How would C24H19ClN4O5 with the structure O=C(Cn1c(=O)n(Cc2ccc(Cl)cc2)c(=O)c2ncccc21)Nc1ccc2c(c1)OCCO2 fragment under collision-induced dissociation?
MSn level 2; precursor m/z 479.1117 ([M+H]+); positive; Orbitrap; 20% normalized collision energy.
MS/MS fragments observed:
BIG PEAKS (> 30 %) | 204.0402 [C9H6N3O3+] 479.1108 [C24H20ClN4O5+]
MID-SIZE PEAKS (5–30 %) | 125.0149 [C7H6Cl+] 276.0785
SMALL PEAKS (≤ 5 %) | 176.0453 [C8H6N3O2+]
